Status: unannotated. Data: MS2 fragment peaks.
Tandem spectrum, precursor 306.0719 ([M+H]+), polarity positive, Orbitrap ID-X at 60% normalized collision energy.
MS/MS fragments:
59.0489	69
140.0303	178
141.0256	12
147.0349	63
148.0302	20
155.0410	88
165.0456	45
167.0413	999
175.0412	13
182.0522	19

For [M+H]+ the neutral molecule weighs 306.0719 - 1.0073 = 305.0646.
28 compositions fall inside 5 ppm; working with C11H13F2N3O3S (+0.2 ppm; RDBE 6).
Here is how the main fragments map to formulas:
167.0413 C8H5F2N2+, loss of C3H9NO3S
155.0410 C7H5F2N2+, loss of C4H9NO3S
147.0349 C8H4FN2+, loss of C3H10FNO3S
59.0489 C3H7O+, loss of C8H7F2N3O2S
Substructure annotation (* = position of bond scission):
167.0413 *Cc1nc2c(F)c(F)ccc2[nH]1
155.0410 *c1nc2c(F)c(F)ccc2[nH]1
59.0489 *CCOC
ID: COCCS(=O)(=O)NCc1nc2c(F)c(F)ccc2[nH]1  FORMULA: C11H13F2N3O3S
